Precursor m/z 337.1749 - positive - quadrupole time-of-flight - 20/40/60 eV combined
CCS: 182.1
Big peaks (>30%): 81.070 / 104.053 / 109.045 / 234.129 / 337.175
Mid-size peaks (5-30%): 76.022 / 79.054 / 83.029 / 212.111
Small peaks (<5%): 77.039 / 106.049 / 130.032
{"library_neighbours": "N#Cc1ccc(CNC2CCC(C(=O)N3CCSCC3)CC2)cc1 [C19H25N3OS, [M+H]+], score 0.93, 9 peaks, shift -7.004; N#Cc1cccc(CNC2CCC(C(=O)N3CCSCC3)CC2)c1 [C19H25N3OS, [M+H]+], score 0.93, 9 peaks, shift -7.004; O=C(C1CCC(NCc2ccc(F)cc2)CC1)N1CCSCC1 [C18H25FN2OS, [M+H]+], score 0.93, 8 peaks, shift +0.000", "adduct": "[M+H]+", "formula": "C18H25FN2OS", "precursor_ion": "C18H26FN2OS+", "fragments": "109.045 C7H6F+, 104.053 C4H10NS+, 81.070 C6H9+", "diagnostic_ions": "109.045 = fluorobenzyl; 77.039 = phenyl", "smiles": "O=C(C1CCC(NCc2cccc(F)c2)CC1)N1CCSCC1"}
